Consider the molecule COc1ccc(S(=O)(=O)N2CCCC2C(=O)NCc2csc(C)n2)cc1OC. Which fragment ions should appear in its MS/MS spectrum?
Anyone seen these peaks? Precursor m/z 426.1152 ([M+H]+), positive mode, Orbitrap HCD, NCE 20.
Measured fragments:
mz,intensity
426.115,100
270.080,42
70.065,22
112.021,11
312.036,11
201.022,8
130.032,3
